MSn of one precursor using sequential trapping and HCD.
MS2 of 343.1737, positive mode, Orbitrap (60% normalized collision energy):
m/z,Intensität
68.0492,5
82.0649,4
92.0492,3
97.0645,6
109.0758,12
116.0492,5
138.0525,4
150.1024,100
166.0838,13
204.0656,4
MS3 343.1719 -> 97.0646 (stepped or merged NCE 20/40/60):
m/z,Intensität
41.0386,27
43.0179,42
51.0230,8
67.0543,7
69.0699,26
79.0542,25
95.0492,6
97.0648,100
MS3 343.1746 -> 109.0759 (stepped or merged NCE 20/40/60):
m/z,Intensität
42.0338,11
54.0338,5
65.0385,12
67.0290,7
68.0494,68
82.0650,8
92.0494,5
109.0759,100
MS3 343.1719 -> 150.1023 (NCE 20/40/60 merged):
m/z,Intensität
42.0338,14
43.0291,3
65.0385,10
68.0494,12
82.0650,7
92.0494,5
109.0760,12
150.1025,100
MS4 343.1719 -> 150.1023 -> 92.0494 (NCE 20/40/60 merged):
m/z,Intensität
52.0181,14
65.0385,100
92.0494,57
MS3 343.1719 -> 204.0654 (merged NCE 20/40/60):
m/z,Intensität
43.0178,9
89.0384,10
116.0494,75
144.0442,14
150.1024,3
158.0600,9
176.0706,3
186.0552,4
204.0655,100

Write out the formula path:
C16H22F3N4O+ -(C10H13F3N4)-> C6H9O+
C16H22F3N4O+ -(C10H13F3N2O)-> C6H9N2+
C16H22F3N4O+ -(C8H10F3NO)-> C8H12N3+ -(C2H6N2)-> C6H6N+
Q: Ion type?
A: [M+H]+
Q: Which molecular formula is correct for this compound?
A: C16H21F3N4O
Q: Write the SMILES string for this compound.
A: Cc1nc(NC(=O)C2CCCN(CC(F)(F)F)C2)cc(C2CC2)n1
